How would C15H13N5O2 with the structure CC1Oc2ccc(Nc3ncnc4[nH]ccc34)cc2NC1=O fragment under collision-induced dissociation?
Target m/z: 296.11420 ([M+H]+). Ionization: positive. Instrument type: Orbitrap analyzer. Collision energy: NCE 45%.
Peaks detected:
{m/z 296.11470 I 0.61; m/z 278.10406 I 0.07; m/z 268.11965 I 1.00; m/z 252.08836 I 0.10; m/z 251.09315 I 0.05; m/z 242.10388 I 0.05; m/z 240.08838 I 0.08; m/z 225.07740 I 0.56; m/z 212.09320 I 0.05; m/z 204.07703 I 0.06; m/z 197.08225 I 0.06; m/z 178.07388 I 0.08; m/z 135.06668 I 0.14; m/z 134.06000 I 0.13; m/z 108.04447 I 0.06; m/z 93.04474 I 0.14}
